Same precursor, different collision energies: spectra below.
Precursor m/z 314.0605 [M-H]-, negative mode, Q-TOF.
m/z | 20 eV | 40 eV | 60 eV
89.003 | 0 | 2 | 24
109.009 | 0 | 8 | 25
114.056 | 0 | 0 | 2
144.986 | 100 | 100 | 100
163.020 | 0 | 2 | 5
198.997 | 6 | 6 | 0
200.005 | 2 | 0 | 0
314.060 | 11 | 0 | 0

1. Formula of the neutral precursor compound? C14H15ClFNO4
2. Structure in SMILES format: CC(Oc1ccc(F)cc1Cl)C(=O)N1CCCC1C(=O)O
